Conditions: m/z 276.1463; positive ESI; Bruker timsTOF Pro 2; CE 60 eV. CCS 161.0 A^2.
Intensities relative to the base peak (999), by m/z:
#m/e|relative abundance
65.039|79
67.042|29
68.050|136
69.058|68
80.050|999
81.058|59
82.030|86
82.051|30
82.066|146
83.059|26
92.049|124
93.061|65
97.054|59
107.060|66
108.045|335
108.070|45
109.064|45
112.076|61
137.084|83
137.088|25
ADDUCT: [M+H]+
FORMULA: C13H17N5O2
NAME: 4-[(3S,4S)-4-methoxy-1-(3-methyl-1H-pyrrole-2-carbonyl)pyrrolidin-3-yl]-1H-1,2,3-triazole
SMILES: COC1CN(C(=O)c2[nH]ccc2C)CC1c1c[nH]nn1
